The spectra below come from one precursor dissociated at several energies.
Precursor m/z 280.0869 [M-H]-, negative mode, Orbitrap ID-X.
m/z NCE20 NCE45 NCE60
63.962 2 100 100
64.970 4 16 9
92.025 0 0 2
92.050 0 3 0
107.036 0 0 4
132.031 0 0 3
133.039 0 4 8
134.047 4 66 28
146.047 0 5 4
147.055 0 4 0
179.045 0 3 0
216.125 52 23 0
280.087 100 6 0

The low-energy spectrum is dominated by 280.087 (C11H14N5O2S-), the high-energy spectrum by 63.962 (O2S-).
What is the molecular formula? C11H15N5O2S
Structure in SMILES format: O=S1(=O)CCC(CNc2ncnc3[nH]ncc23)CC1
